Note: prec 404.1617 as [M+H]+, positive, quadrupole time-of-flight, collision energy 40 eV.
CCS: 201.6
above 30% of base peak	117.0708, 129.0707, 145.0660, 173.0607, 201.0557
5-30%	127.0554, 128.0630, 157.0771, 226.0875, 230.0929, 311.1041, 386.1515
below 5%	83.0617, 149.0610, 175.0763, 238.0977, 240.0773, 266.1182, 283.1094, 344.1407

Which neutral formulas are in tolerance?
C16H18F5N7 (+0.1 ppm), C17H23F2N3O6 (-2.7 ppm), C23H21N3O4 (+3.0 ppm), C12H29N5O6S2 (-3.7 ppm), C13H22ClF4N7O (+8.4 ppm); 126 CHNOPSFCl formulas within 10 ppm
What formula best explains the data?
C23H21N3O4
What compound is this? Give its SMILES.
Cc1ccc2c(=O)cc(C(=O)Nc3c(C)n(C)n(-c4ccccc4)c3=O)oc2c1C
